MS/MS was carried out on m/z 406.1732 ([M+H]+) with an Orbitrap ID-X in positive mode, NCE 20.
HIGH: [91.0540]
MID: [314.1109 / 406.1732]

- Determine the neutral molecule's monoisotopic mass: 405.1664
- Give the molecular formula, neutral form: C21H22F3N3O2
- Formula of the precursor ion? C21H23F3N3O2+
- Which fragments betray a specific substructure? 91.0540 = benzyl/tropylium
- Suggested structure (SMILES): O=C(COCc1ccccc1)N1CCC2CN(c3ccc(C(F)(F)F)cn3)CC21
